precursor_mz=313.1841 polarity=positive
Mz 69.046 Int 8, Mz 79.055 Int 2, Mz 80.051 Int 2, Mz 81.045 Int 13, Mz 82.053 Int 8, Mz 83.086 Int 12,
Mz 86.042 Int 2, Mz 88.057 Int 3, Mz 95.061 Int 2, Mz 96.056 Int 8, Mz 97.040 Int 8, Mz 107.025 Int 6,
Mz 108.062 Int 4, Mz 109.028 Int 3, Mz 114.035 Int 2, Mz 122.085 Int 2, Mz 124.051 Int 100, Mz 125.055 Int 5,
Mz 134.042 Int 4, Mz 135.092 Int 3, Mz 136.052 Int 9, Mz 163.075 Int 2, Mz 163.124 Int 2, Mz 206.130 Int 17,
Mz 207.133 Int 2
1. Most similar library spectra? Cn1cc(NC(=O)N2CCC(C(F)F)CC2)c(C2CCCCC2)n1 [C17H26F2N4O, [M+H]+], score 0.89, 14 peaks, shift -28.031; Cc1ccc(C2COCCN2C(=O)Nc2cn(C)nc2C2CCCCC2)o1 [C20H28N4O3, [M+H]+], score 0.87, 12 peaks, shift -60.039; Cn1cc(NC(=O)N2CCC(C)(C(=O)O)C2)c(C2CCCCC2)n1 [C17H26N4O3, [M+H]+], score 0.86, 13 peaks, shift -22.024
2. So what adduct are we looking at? [M+H]+
3. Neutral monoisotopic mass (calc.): 312.1762
4. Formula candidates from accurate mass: C10H28N6OS2 (+0.7 ppm), C15H22F2N4O (+2.1 ppm), C15H30F2S2 (+3.6 ppm); 23 CHNOPSFCl formulas within 10 ppm
5. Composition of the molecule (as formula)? C15H22F2N4O
6. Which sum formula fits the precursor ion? C15H23F2N4O+
7. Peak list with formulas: 206.130 C11H16N3O+; 124.051 C5H6N3O+; 83.086 C6H11+
8. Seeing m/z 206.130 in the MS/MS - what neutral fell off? C4H7F2N
9. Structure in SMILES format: Cn1cc(NC(=O)N2CCC(F)(F)C2)c(C2CCCCC2)n1
10. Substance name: N-(3-cyclohexyl-1-methyl-1H-pyrazol-4-yl)-3,3-difluoropyrrolidine-1-carboxamide
11. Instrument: Bruker timsTOF Pro 2
12. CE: 60 eV
13. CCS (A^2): 179.2
